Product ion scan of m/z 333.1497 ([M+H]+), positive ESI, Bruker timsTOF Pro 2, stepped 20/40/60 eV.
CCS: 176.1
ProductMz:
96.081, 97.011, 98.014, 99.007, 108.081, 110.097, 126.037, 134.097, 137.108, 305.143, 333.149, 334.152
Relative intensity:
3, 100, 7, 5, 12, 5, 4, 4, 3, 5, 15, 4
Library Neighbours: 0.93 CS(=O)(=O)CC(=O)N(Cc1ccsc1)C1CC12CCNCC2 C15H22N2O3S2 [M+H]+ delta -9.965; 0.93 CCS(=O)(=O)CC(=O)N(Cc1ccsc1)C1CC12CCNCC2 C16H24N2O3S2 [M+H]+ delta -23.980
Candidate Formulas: C15H20N6OS (+1.5 ppm), C13H25N4O2PS (-3.5 ppm), C20H22F2S (+4.2 ppm), C17H29ClS2 (+7.5 ppm), C9H20ClF3N8 (-8.2 ppm); 52 CHNOPSFCl formulas within 10 ppm
Formula: C15H20N6OS
Precursor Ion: C15H21N6OS+
Smiles: O=C(Cn1cnnn1)N(Cc1ccsc1)C1CC12CCNCC2
